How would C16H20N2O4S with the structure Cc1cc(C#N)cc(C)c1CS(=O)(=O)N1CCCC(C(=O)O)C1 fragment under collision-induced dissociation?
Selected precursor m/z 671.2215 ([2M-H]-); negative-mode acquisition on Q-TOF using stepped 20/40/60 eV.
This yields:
m/z, I
335.107, 100.0
148.044, 26.6
291.117, 23.8
128.071, 6.2
